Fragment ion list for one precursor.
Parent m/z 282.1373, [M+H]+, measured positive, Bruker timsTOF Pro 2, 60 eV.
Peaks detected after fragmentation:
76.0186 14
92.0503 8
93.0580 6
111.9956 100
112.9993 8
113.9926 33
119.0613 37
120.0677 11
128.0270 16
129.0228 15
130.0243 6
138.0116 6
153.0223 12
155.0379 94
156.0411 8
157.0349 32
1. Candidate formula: C14H20ClN3O
2. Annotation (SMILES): CCCCC(=O)N1CCN(c2ccc(Cl)cn2)CC1
